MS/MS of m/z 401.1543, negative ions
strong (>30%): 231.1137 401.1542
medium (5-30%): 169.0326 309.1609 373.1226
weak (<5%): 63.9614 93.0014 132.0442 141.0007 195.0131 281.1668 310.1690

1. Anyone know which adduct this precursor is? [M-H]-
2. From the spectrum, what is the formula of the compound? C21H26N2O4S
3. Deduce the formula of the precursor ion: C21H25N2O4S-
4. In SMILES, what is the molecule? C(C)(CC)NC(=O)c1ccc(CNC(=O)c2ccccc2S(=O)(=O)CC)cc1
5. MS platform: Bruker timsTOF Pro 2
6. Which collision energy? 20 eV
7. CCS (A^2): 206.8
